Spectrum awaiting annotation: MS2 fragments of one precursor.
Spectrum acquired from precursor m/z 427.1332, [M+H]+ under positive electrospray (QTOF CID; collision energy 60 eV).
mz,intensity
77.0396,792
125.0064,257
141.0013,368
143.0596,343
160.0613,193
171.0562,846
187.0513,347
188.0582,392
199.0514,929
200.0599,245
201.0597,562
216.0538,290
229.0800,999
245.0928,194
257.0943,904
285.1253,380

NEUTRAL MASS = 426.1249
PRECURSOR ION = C22H23N2O5S+
FRAGMENTS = 199.0514 C11H7N2O2+; 187.0513 C10H7N2O2+; 171.0562 C10H7N2O+; 141.0013 C6H5O2S+; 77.0396 C6H5+
DIAGNOSTIC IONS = 77.0396 = phenyl
FORMULA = C22H22N2O5S
RDBE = 13
GROUPS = benzene ring
SMILES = O=c1ccc(-c2ccc3c(c2)OCCCO3)nn1CCCS(=O)(=O)c1ccccc1
